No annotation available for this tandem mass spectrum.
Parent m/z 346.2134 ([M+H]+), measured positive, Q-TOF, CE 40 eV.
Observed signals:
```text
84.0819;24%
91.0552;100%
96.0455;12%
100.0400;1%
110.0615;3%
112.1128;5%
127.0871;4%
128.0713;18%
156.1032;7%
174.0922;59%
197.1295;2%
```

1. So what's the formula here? C19H27N3O3
2. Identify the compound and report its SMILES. N(C(=O)N1CCC(OCC)CC1)C1CC(=O)N(Cc2ccccc2)C1
3. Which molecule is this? N-(1-benzyl-5-oxopyrrolidin-3-yl)-4-ethoxypiperidine-1-carboxamide
